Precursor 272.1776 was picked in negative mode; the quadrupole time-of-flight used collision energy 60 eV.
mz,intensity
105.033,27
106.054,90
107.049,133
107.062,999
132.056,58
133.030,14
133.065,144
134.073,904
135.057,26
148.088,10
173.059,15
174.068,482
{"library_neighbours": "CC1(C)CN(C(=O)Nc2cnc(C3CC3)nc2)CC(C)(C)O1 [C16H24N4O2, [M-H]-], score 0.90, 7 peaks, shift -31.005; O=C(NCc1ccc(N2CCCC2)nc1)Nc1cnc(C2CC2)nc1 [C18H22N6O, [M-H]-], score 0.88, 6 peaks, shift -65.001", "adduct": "[M-H]-", "formula": "C16H23N3O", "smiles": "C(CCC(=O)Nc1cnc(C2CC2)nc1)C1CCCC1"}
